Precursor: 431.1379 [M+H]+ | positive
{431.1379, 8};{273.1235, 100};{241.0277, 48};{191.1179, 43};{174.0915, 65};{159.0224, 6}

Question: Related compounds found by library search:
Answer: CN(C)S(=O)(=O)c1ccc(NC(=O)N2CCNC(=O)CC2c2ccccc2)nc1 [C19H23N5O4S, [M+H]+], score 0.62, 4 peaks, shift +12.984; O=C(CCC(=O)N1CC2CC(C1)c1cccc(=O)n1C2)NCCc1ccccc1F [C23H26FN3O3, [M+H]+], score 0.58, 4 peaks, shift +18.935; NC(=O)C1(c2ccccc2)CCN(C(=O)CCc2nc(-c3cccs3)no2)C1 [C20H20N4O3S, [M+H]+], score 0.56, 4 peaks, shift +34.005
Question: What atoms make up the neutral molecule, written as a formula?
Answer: C20H22N4O5S
Question: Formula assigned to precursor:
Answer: C20H23N4O5S+
Question: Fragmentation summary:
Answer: 241.0277 C9H9N2O4S+, 191.1179 C11H15N2O+, 174.0915 C11H12NO+
Question: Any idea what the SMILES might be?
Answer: c1(C)nc(NC(=O)CCC(=O)O)sc1C(=O)NCCc1c[nH]c2ccc(OC)cc12
Question: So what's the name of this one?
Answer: EiM08-26631
Question: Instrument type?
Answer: Orbitrap ID-X
Question: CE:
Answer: NCE 15
